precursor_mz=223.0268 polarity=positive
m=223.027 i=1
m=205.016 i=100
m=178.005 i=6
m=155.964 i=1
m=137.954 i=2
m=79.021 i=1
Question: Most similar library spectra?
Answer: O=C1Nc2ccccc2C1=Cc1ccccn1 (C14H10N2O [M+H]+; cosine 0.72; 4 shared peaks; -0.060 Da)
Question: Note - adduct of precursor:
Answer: [M+H]+
Question: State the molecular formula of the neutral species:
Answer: C10H7ClN2O2
Question: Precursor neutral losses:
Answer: H2O (water) to 205.016
Question: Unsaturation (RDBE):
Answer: 8
Question: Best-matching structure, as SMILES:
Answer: O=C(O)c1cn[nH]c1-c1cccc(Cl)c1
Question: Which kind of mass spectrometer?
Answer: Orbitrap ID-X
Question: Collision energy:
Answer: NCE 30%
